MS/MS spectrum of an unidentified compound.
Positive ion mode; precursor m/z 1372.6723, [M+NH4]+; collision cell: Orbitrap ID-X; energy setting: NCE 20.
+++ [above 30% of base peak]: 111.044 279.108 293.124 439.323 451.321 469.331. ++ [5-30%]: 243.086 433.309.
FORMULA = C63H102O31
NAME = Mi-saponin B
SMILES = CC1OC(OC2C(O)COC(OC3C(C)OC(OC4C(OC(=O)C56CCC(C)(C)CC5C5=CCC7C8(C)CC(O)C(OC9OC(CO)C(O)C(O)C9O)C(C)(CO)C8C(O)CC7(C)C5(C)CC6)OCC(O)C4O)C(O)C3OC3OCC(O)(CO)C3O)C2O)C(O)C(O)C1O
MAIN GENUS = Madhuca
